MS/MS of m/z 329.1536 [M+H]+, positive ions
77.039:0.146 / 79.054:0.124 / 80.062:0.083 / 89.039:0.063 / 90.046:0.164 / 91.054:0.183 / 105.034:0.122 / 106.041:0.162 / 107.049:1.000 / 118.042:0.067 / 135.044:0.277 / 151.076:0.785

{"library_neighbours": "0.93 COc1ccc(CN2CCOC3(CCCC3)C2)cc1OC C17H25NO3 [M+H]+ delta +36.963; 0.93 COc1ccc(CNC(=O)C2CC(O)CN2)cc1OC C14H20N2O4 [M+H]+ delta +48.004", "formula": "C15H24N2O4S", "diagnostic_ions": "107.049 = hydroxybenzyl, 91.054 = benzyl/tropylium, 77.039 = phenyl", "groups": "methoxy; tertiary amine; sulfonamide; benzene ring; piperidine", "smiles": "CNS(=O)(=O)C1CCCN(Cc2ccc(OC)c(OC)c2)C1", "name": "1-[(3,4-dimethoxyphenyl)methyl]-N-methylpiperidine-3-sulfonamide", "instrument": "Bruker timsTOF Pro 2", "collision_energy": "60 eV", "ccs": "174.8"}
